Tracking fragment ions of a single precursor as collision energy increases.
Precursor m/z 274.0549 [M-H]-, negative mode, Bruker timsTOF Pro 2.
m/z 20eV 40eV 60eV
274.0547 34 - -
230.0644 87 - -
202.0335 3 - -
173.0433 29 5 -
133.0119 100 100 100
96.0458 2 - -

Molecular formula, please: C14H13NO3S
Best-matching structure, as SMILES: O=C(O)C1CCCN1C(=O)c1cc2ccccc2s1
What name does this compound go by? (2R)-1-(1-benzothiophene-2-carbonyl)pyrrolidine-2-carboxylic acid
